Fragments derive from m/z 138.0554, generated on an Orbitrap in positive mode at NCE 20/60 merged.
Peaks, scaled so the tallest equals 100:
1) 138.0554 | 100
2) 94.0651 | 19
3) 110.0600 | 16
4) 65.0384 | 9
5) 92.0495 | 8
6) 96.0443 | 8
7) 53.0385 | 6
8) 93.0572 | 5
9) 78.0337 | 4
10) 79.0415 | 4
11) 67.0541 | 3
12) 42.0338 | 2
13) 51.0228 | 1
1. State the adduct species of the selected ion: [M]+
2. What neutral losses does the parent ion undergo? CO (carbon monoxide) to 110.0600, CO2 (carbon dioxide) to 94.0651, CH2O2 (formic acid (or H2O + CO)) to 92.0495
3. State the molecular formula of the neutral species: C7H8NO2+
4. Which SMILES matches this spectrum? C[n+]1cccc(C(=O)O)c1
5. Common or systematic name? Trigonelline
